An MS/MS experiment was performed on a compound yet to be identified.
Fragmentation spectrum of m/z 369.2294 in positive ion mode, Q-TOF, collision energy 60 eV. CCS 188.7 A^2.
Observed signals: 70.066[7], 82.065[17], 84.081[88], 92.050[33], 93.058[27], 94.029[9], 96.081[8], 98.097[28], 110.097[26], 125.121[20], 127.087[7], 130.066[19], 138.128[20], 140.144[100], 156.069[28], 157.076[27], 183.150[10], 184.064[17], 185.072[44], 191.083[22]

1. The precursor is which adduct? [M+H]+
2. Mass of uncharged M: 368.2212
3. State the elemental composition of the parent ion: C21H29N4O2+
4. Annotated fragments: 185.072 C11H9N2O+; 140.144 C9H18N+; 84.081 C5H10N+
5. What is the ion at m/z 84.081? C5H10N+
6. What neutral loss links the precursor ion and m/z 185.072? C10H20N2O
7. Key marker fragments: 84.081 = tetrahydropyridinium (piperidine type)
8. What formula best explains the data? C21H28N4O2
9. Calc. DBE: 10
10. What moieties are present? amide; tertiary amine; pyridine; piperidine
11. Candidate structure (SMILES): CC(C)CN1CCC(NC(=O)c2ncccc2OCc2ccncc2)CC1
